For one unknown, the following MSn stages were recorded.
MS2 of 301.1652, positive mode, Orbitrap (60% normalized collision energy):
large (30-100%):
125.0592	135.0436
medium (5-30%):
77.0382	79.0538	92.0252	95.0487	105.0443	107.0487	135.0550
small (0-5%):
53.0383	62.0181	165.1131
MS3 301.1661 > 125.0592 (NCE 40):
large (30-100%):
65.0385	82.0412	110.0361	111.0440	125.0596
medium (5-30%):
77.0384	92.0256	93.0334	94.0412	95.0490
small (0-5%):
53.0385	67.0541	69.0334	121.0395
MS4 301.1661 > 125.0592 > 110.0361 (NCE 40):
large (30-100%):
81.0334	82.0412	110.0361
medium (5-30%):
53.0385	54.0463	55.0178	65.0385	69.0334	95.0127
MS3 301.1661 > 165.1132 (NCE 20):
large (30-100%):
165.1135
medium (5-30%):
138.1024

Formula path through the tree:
C16H21N4O2+ -(C8H8O2)-> C8H13N4+
Question: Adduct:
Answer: [M+H]+
Question: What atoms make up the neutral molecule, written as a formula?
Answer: C16H20N4O2
Question: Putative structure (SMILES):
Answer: COc1cccc(C(=O)N2CCn3c(nnc3C(C)C)C2)c1
Question: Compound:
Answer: 7-(3-METHOXYBENZOYL)-3-(PROPAN-2-YL)-5H,6H,7H,8H-[1,2,4]TRIAZOLO[4,3-A]PYRAZINE
